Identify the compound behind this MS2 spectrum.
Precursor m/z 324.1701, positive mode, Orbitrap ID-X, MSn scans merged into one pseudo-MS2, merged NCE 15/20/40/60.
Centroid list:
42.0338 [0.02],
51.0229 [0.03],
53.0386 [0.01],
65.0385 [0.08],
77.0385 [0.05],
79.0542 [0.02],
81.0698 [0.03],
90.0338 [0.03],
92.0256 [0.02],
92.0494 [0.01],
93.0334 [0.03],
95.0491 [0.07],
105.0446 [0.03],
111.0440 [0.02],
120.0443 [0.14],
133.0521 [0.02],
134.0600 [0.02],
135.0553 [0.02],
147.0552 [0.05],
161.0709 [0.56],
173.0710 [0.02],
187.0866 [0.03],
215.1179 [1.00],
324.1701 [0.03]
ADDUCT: [M+H]+
FORMULA: C19H21N3O2
SMILES: Cc1cc(OCC2CCCN(c3nc4ccccc4o3)C2)ccn1
